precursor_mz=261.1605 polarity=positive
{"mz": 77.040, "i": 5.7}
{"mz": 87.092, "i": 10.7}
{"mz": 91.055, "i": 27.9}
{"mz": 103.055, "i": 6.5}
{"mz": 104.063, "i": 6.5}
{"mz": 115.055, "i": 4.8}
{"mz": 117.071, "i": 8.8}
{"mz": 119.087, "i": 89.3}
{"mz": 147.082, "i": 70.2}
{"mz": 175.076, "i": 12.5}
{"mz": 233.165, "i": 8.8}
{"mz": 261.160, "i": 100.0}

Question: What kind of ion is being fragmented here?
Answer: [M+H]+
Question: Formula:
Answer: C15H20N2O2
Question: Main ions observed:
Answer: 233.165 C14H21N2O+; 175.076 C11H11O2+; 147.082 C10H11O+; 119.087 C9H11+; 117.071 C9H9+; 103.055 C8H7+; 91.055 C7H7+; 87.092 C4H11N2+
Question: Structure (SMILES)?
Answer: Cc1cc2c(cc1C)OC(C(=O)N1CCC(N)C1)C2
Question: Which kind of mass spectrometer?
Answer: Bruker timsTOF Pro 2
Question: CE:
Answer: 20/40/60 eV combined
Question: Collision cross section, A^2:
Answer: 163.2
